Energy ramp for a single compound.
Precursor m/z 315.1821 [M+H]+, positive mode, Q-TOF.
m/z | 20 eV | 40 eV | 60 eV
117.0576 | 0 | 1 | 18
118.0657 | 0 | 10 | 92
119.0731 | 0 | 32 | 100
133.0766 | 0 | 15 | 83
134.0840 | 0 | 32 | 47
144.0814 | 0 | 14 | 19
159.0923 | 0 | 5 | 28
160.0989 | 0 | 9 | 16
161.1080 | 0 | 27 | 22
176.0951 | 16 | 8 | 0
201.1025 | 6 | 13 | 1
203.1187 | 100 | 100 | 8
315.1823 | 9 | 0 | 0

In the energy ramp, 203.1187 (C12H15N2O+) starts as the base peak and 119.0731 (C8H9N+) ends as it.
Can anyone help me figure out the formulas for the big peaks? 203.1187 C12H15N2O+, 201.1025 C12H13N2O+, 176.0951 C10H12N2O+, 161.1080 C10H13N2+, 160.0989 C10H12N2+, 159.0923 C10H11N2+, 144.0814 C10H10N+, 134.0840 C8H10N2+. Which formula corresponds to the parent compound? C17H22N4O2. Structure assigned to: 1-[5-({1-[3-(propan-2-yl)-1,2,4-oxadiazol-5-yl]ethyl}amino)-2,3-dihydro-1H-indol-1-yl]ethan-1-one. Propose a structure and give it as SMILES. CC(=O)N1CCc2cc(NC(C)c3nc(C(C)C)no3)ccc21.
